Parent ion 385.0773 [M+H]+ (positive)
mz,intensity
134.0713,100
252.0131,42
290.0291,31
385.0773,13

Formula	C17H17BrN6
Precursor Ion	C17H18BrN6+
Fragments	290.0291 C13H13BrN3+, 252.0131 C10H11BrN3+, 134.0713 C7H8N3+
Smiles	Cc1nc2nc(NC3CN(c4cnccn4)C3)ccc2c(C)c1Br
Instrument	Orbitrap ID-X
Collision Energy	30% (normalized)
